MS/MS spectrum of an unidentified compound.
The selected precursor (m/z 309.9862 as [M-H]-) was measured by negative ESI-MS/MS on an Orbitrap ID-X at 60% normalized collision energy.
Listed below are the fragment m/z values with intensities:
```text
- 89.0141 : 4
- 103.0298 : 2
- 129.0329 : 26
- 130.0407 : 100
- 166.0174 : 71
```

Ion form [M-H]-; neutral M computed as 309.9862 + 1.0073 = 310.9935.
Mass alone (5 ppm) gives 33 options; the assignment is C11H6ClN3O6, error -3.3 ppm, RDBE 10.
Top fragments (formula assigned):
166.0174 C7H5ClN3-, loss of C4O6
130.0407 C7H4N3-, loss of C4HClO6
129.0329 C7H3N3-, loss of C4H2ClO6
Interpreted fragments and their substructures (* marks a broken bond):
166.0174 *Nc1cc(C#N)cc(N*)c1Cl
The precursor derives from Lodoxamide (C11H6ClN3O6), SMILES N#Cc1cc(NC(=O)C(=O)O)c(Cl)c(NC(=O)C(=O)O)c1.
